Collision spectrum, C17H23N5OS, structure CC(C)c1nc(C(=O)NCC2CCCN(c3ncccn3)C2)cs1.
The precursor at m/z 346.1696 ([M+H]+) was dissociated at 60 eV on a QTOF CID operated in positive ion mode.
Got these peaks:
79.0301 9 C4H3N2+
83.9911 24 C3H2NS+
96.0564 7 C4H6N3+
108.0562 31 C5H6N3+
122.0720 57 C6H8N3+
126.0379 19 C6H8NS+
148.0876 11 C8H10N3+
154.0329 100 C7H8NOS+
Ion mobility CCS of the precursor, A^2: 185.5
